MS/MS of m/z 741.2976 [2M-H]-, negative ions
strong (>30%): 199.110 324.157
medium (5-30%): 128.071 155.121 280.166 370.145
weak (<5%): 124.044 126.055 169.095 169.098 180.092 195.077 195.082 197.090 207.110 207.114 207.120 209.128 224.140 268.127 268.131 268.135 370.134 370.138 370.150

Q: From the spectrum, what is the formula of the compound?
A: C16H25N3O5S
Q: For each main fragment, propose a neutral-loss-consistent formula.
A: 280.166 C14H22N3O3-; 207.114 C11H15N2O2-; 199.110 C9H15N2O3-; 155.121 C8H15N2O-; 128.071 C6H10NO2-
Q: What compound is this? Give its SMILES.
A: CCC(=O)N1CSCC1C(=O)N(C)CC(=O)N1CCCC(C(=O)O)C1
Q: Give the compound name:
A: 1-{2-[N-methyl-1-(3-propanoyl-1,3-thiazolidin-4-yl)formamido]acetyl}piperidine-3-carboxylic acid
Q: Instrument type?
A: Bruker timsTOF Pro 2
Q: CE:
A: 60 eV
Q: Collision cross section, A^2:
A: 255.6
